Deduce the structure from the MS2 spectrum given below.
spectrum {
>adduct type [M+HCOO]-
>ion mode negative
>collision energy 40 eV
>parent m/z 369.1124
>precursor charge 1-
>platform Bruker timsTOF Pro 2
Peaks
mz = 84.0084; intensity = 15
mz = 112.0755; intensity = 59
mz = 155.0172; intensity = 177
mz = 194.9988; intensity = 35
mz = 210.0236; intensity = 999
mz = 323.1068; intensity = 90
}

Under [M+HCOO]-, neutral M equals 369.1124 - 44.9982 = 324.1142 Da.
formula_candidates=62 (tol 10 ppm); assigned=C15H20N2O4S; error=-0.6 ppm; rdbe=7
Fragment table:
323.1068 C15H19N2O4S-, loss of formic acid from the adduct (CH2O2)
210.0236 C9H8NO3S-, loss of C7H13NO3
155.0172 C7H7O2S-, loss of C9H14N2O4
112.0755 C6H10NO-, loss of C10H11NO5S
Annotated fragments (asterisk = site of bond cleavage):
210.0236 *C(=O)NCc1ccc(S(C)(=O)=O)cc1
155.0172 *c1ccc(S(C)(=O)=O)cc1
112.0755 *N1CC2CCC(C1)O2
So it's CS(=O)(=O)c1ccc(CNC(=O)N2CC3CCC(C2)O3)cc1, which fits C15H20N2O4S.
